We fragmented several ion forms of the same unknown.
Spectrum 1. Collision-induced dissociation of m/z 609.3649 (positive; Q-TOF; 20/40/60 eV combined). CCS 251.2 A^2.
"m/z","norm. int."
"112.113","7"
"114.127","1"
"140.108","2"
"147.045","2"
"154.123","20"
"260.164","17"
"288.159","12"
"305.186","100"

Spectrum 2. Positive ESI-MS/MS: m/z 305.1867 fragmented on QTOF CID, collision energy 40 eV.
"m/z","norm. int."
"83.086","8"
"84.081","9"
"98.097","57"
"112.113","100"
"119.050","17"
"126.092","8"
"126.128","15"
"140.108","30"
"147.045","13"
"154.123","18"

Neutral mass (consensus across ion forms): 304.1788 from 609.3649 as [2M+H]+, 304.1794 from 305.1867 as [M+H]+
{"formula": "C17H24N2O3", "fragments": "from the [M+H]+ precursor, 154.123 C9H16NO+; 140.108 C8H14NO+; 119.050 C8H7O+; 112.113 C7H14N+; 98.097 C6H12N+", "smiles": "CC1CCCN(C(=O)COc2ccc(CC(N)=O)cc2)CC1", "name": "2-{4-[2-(4-methylazepan-1-yl)-2-oxoethoxy]phenyl}acetamide"}
